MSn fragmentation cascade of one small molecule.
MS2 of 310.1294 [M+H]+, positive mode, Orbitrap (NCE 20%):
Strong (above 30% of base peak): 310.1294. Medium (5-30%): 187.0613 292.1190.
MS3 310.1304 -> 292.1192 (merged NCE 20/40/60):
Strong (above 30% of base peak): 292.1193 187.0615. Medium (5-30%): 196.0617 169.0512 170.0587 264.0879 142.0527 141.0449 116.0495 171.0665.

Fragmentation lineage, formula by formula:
C16H16N5O2+ -(H2O)-> C16H14N5O+
- Provide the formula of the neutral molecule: C16H15N5O2
- Resolved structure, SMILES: O=C(Nc1cn[nH]c1-c1ccccn1)c1noc2c1CCCC2
